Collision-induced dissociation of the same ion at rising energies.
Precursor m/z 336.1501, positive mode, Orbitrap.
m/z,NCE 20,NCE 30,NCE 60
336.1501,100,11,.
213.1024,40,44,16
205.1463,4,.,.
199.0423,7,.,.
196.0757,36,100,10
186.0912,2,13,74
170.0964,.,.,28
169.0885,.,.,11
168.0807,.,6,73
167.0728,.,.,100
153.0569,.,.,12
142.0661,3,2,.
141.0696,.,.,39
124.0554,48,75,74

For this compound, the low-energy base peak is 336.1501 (C20H19FN3O+) and the high-energy base peak is 167.0728 (C12H9N+).
What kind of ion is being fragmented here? [M+H]+
Formula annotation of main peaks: 213.1024 C13H13N2O+, 196.0757 C13H10NO+, 170.0964 C12H12N+, 169.0885 C12H11N+, 168.0807 C12H10N+, 167.0728 C12H9N+, 153.0569 C11H7N+, 124.0554 C7H7FN+
Identify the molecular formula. C20H18FN3O
Putative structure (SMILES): Cc1cccc(-c2cncc(C(=O)NC(C)c3ncccc3F)c2)c1
